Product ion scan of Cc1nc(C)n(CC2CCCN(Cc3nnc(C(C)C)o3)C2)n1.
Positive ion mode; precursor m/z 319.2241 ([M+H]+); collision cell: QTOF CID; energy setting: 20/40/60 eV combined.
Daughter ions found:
{82.065, 3%} (C5H8N+) / {95.073, 2%} (C6H9N+) / {110.097, 39%} (C7H12N+) / {136.087, 3%} (C7H10N3+) / {164.119, 10%} (C9H14N3+) / {168.114, 2%} (C8H14N3O+) / {207.161, 100%} (C11H19N4+) / {222.160, 3%} (C12H20N3O+) / {319.225, 35%} (C16H27N6O+)
